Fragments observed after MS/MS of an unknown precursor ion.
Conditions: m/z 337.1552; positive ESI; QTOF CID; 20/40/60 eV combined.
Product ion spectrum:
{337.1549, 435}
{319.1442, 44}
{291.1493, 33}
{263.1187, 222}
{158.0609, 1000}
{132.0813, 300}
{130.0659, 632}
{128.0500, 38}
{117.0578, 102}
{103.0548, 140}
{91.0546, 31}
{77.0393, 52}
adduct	[M+H]+
precursor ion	C20H21N2O3+
fragments	319.1442 C20H19N2O2+; 263.1187 C17H15N2O+; 158.0609 C10H8NO+; 132.0813 C9H10N+; 130.0659 C9H8N+; 117.0578 C8H7N+; 103.0548 C8H7+; 77.0393 C6H5+
diagnostic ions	91.0546 = benzyl/tropylium; 77.0393 = phenyl
formula	C20H20N2O3
smiles	CC(Cc1ccc(NC(=O)c2cccc3c2ccn3C)cc1)C(=O)O
